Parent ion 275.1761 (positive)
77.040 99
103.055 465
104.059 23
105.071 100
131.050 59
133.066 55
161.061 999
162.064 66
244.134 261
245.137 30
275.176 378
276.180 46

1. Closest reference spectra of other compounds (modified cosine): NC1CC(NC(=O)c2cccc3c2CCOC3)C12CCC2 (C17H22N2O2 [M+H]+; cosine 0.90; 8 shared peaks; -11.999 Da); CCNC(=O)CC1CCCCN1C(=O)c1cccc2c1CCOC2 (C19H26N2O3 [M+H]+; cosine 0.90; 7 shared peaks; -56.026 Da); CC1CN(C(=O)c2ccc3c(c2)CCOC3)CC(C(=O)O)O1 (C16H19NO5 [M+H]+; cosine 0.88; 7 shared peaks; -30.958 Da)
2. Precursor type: [M+H]+
3. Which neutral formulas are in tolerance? C13H23FN2O3 (-1.6 ppm), C16H22N2O2 (+2.5 ppm), C13H26N2O2S (-9.8 ppm); 9 CHNOPSFCl formulas within 10 ppm
4. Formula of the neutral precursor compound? C16H22N2O2
5. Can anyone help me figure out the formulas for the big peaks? 244.134 C15H18NO2+; 161.061 C10H9O2+; 133.066 C9H9O+; 131.050 C9H7O+; 105.071 C8H9+; 103.055 C8H7+; 77.040 C6H5+
6. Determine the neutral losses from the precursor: CH5N (methylamine) to 244.134
7. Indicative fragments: 77.040 = phenyl
8. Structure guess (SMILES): CNC1CCCN(C(=O)c2cccc3c2CCOC3)C1
9. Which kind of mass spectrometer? Bruker timsTOF Pro 2
10. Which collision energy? 20/40/60 eV combined
11. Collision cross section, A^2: 168.0
